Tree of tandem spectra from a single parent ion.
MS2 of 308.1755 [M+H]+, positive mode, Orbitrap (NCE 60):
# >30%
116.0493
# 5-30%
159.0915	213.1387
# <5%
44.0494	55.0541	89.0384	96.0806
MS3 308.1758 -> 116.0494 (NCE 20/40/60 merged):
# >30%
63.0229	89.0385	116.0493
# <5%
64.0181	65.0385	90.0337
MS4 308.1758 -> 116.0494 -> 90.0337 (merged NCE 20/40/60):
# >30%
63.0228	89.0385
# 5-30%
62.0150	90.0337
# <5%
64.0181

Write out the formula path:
C19H22N3O+ -(C11H16N2O)-> C8H6N+ -(C2H2)-> C6H4N+
Formula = C19H21N3O
Smiles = N#Cc1ccc(CN2CCCC(COc3ccncc3)C2)cc1
